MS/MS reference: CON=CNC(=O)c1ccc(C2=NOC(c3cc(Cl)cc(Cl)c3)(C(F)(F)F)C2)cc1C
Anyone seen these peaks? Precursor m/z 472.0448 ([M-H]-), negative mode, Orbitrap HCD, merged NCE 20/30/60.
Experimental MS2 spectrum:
productMz = [184.0513, 200.0463, 211.9672, 219.9903, 232.0720, 327.0086, 440.0167, 472.0430];
ab = [8, 21, 9, 8, 13, 8, 14, 100];
